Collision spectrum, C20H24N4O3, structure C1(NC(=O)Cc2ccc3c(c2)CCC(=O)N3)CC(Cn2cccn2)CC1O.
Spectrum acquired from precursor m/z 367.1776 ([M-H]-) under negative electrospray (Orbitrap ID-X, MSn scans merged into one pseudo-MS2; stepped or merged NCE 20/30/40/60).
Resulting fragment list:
<peaks>
160.077,1.00
41.998,0.70
141.067,0.42
158.061,0.26
98.012,0.14
367.179,0.13
41.003,0.06
145.053,0.06
130.066,0.05
206.094,0.04
67.030,0.04
</peaks>
